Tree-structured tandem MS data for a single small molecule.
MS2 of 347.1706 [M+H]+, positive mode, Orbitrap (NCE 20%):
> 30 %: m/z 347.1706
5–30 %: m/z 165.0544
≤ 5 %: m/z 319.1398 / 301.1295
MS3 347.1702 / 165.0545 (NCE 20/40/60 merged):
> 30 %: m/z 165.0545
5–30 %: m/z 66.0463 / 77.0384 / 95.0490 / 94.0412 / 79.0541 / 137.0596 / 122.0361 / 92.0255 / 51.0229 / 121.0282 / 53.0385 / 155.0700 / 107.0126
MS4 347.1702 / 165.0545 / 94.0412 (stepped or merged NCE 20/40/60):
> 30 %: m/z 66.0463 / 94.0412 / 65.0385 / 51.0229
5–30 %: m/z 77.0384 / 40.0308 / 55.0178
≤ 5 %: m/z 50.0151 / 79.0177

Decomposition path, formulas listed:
C17H23N4O4+, minus C8H14N4O gives C9H9O3+, minus C3H3O2 gives C6H6O+
formula	C17H22N4O4
smiles	CCOc1ncc(NC(=O)c2ccc(OC)c(OC)c2)c(N(C)C)n1
